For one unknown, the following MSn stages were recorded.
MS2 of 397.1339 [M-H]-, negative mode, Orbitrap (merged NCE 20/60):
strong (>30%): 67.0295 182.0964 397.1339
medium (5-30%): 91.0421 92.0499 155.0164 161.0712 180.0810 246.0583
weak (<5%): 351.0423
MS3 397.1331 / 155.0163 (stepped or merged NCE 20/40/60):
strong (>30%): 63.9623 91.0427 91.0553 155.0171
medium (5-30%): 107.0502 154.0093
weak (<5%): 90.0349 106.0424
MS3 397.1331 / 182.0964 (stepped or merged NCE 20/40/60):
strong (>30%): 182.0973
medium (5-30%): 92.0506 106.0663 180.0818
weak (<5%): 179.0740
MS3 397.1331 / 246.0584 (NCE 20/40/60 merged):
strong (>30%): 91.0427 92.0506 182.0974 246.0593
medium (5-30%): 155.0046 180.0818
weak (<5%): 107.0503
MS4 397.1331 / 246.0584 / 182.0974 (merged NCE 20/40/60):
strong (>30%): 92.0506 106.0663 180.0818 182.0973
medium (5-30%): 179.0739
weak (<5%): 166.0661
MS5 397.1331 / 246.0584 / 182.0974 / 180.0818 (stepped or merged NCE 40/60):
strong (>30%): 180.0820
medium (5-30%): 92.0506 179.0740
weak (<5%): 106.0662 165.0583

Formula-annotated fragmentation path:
C20H21N4O3S-, minus C13H14N4O gives C7H7O2S-
C20H21N4O3S-, minus C7H9N3O gives C13H12NO2S-
1. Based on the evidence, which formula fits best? C20H22N4O3S
2. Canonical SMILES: Cc1ccc(S(=O)(=O)Nc2ccccc2C(=O)NCCCn2ccnc2)cc1
